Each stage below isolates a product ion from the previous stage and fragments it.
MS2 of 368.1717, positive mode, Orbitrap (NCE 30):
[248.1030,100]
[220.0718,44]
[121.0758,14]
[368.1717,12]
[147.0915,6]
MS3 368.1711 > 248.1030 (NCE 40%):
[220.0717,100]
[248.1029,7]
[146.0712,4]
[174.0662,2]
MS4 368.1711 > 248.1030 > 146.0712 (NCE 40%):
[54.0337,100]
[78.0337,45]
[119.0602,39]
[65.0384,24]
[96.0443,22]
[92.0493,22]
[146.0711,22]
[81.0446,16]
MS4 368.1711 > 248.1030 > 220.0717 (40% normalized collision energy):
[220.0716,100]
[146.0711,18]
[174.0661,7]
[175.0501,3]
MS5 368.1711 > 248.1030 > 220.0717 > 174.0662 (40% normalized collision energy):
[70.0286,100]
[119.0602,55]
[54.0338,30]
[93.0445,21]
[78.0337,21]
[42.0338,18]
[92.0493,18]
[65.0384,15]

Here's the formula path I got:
C19H22N5O3+ -(C7H8N2)-> C12H14N3O3+ -(C4H6O3)-> C8H8N3+
C19H22N5O3+ -(C7H8N2)-> C12H14N3O3+ -(C2H4)-> C10H10N3O3+ -(CH2O2)-> C9H8N3O+
Question: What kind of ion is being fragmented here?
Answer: [M+H]+
Question: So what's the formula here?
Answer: C19H21N5O3
Question: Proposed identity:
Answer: ETHYL 6-METHYL-4-[4-(PYRIDIN-2-YL)PIPERAZIN-1-YL]FURO[2,3-D]PYRIMIDINE-5-CARBOXYLATE
Question: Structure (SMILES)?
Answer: CCOC(=O)c1c(C)oc2ncnc(N3CCN(c4ccccn4)CC3)c12
